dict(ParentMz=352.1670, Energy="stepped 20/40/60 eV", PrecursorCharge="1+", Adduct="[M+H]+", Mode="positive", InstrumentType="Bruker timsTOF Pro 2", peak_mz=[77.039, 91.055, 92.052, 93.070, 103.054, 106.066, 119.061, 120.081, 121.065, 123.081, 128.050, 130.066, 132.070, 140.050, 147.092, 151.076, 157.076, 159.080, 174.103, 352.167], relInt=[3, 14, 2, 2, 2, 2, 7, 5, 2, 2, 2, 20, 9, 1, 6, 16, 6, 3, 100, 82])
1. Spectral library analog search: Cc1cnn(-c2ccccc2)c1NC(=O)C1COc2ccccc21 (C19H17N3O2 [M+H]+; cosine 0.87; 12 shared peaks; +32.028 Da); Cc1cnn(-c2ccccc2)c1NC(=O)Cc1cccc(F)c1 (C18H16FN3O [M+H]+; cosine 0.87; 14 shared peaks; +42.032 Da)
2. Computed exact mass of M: 351.1583
3. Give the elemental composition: C20H21N3O3
4. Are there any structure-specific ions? 91.055 = benzyl/tropylium; 77.039 = phenyl
5. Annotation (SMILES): COc1cccc(OC)c1CC(=O)Nc1c(C)cnn1-c1ccccc1
